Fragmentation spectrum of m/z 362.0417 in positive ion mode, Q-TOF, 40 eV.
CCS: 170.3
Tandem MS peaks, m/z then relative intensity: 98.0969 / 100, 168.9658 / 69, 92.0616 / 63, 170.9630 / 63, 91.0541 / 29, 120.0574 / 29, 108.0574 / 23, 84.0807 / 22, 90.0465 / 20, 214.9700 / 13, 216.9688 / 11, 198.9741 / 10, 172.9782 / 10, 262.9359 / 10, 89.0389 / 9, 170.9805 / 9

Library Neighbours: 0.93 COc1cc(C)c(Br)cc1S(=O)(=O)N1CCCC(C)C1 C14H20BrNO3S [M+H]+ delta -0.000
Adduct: [M+H]+
Formula: C14H20BrNO3S
Fragments: 168.9658 C7H6Br+; 98.0969 C6H12N+; 92.0616 C7H8+
Diagnostic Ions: 84.0807 = tetrahydropyridinium (piperidine type)
Smiles: COc1cc(C)c(Br)cc1S(=O)(=O)N1CCC(C)CC1
